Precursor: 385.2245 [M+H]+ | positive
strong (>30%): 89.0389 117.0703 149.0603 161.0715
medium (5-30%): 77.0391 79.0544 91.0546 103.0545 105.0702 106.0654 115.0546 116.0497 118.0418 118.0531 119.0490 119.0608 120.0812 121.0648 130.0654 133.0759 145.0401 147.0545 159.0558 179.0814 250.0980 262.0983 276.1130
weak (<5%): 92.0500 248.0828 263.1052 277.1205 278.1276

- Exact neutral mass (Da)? 384.2161
- Which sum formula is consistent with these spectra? C21H28N4O3
- Main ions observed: 161.0715 C9H9N2O+, 149.0603 C9H9O2+, 133.0759 C8H9N2+, 130.0654 C9H8N+, 120.0812 C8H10N+, 106.0654 C7H8N+, 91.0546 C7H7+, 89.0389 C7H5+
- In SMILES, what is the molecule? COCc1ccc(C(=O)NCC2CCn3ncc(C(=O)NC(C)C)c3C2)cc1
- Instrument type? Bruker timsTOF Pro 2
- Energy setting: 60 eV
- Collision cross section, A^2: 197.9
